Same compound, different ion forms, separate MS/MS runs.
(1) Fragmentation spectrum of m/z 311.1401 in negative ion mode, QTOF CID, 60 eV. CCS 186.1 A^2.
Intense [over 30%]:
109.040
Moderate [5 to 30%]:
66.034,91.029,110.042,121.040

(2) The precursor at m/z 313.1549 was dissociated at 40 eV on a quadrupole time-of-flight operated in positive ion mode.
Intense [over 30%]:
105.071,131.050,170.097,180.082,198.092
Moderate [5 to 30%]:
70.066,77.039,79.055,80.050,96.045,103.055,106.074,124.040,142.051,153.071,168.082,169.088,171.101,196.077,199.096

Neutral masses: 312.1474 from 311.1401 as [M-H]-; 312.1476 from 313.1549 as [M+H]+.
Best-fit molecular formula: C18H20N2O3
Peak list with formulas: from the [M-H]- precursor, 121.040 C6H5N2O-; 109.040 C5H5N2O-; 91.029 C5H3N2-; 66.034 C4H4N-
Identify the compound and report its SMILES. O=C(O)C1CCN(C(=O)c2cccn2CCc2ccccc2)C1
